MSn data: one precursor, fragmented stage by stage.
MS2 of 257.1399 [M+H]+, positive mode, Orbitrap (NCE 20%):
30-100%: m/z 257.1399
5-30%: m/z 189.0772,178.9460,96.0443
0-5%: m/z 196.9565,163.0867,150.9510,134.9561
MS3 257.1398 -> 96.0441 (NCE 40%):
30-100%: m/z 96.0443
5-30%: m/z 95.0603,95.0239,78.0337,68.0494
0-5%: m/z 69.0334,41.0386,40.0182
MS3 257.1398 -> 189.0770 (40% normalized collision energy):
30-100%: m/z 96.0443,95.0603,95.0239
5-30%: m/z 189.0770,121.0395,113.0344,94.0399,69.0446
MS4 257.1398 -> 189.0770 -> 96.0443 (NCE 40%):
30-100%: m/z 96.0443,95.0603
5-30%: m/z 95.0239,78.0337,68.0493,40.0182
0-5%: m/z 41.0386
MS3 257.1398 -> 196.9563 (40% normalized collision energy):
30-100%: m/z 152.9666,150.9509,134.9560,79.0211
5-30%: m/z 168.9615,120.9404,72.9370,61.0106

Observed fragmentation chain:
C14H17N4O+ -(C5H8)-> C9H9N4O+
formula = C14H16N4O
smiles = C1CCCC1n1nccc1C(=O)Nc1ccncc1
